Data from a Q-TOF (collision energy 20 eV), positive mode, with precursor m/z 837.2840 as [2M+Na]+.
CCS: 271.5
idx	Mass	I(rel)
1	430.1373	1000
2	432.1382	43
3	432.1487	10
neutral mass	407.1481
formula	C22H21N3O5
